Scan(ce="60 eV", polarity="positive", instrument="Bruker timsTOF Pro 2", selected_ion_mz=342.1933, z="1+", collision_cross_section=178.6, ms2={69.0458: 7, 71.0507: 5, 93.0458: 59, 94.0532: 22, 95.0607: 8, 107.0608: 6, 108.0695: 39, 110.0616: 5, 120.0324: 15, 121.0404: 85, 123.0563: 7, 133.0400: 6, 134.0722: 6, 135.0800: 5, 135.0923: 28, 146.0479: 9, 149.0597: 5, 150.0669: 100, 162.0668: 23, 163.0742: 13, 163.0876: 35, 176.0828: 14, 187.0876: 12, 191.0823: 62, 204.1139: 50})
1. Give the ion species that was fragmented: [M+H]+
2. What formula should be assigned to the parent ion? C18H24N5O2+
3. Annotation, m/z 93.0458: C5H5N2+
4. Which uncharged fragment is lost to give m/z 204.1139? C7H10N2O
5. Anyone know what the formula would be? C18H23N5O2
6. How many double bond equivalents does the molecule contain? 10
7. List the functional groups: amide, pyridine, piperidine, imidazole
8. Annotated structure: CC(C)C(=O)Nc1cc(C(=O)N2CCC(n3ccnc3)CC2)ccn1
